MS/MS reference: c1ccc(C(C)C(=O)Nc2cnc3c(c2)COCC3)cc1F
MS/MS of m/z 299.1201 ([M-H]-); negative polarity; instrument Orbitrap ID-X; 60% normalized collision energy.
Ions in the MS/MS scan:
(119.0608 100)
(123.0610 71)
(149.0715 50)
